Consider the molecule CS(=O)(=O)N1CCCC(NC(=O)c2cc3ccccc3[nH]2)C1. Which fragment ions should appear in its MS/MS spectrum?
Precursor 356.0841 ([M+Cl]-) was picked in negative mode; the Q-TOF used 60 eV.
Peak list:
ABUNDANT, > 30 %: m/z 116.052
LESS ABUNDANT, 5–30 %: m/z 78.975 93.997 141.043
LOW ABUNDANCE, ≤ 5 %: m/z 63.964 78.984
CCS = 181.2
